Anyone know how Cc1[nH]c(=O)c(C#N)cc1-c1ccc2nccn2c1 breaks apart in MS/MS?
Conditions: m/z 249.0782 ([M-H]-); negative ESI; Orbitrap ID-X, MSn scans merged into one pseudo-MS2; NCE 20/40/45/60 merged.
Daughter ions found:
249.0775 100
206.0718 52
169.0403 24
156.0326 22
155.0611 9
165.0454 9
208.0510 7
128.0378 6
141.0455 6
41.9982 5
247.0622 5
207.0432 4
157.0403 4
65.9982 4
205.0514 3
114.0347 3
194.0481 3
182.0482 3
